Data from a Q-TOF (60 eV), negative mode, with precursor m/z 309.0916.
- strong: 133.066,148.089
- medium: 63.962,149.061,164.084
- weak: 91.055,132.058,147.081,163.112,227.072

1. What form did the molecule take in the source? [M-H]-
2. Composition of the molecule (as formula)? C14H18N2O4S
3. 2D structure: COc1cc(C)c(S(=O)(=O)Nc2ccon2)cc1C(C)C
